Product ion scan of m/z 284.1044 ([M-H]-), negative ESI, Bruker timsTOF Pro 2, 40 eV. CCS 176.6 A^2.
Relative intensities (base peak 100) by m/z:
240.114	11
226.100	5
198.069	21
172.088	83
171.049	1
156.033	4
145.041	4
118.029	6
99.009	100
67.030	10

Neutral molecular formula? C15H15N3O3
Give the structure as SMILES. O=C(O)C1CC(=O)N(c2cccc(Cn3cccn3)c2)C1
